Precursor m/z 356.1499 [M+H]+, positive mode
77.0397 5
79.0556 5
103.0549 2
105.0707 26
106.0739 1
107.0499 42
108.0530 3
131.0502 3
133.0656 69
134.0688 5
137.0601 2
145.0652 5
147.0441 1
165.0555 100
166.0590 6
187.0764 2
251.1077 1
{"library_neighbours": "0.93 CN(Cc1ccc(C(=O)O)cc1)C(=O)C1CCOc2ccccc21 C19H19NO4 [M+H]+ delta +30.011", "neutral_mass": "355.1420", "formula": "C20H21NO5", "fragments": "165.0555 C9H9O3+, 145.0652 C10H9O+, 133.0656 C9H9O+, 131.0502 C9H7O+, 107.0499 C7H7O+, 105.0707 C8H9+, 79.0556 C6H7+, 77.0397 C6H5+", "diagnostic_ions": "77.0397 = phenyl", "rdbe": "11", "smiles": "O=C(O)COc1cccc(CNC(=O)CC2CCOc3ccccc32)c1", "name": "2-(3-{[2-(3,4-dihydro-2H-1-benzopyran-4-yl)acetamido]methyl}phenoxy)acetic acid", "instrument": "Bruker timsTOF Pro 2", "collision_energy": "40 eV", "ccs": "180.6"}
